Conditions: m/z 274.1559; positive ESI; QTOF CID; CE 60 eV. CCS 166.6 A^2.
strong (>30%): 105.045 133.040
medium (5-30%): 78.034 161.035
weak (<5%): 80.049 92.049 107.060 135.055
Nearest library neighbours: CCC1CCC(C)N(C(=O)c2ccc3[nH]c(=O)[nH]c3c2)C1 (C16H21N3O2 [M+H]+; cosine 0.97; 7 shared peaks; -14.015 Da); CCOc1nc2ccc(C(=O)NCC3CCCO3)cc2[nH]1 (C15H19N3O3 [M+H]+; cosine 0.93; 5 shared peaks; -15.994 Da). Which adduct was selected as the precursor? [M+H]+. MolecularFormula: C15H19N3O2. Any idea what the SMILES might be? O=C(c1ccc2[nH]c(=O)[nH]c2c1)N1CCCCCCC1.
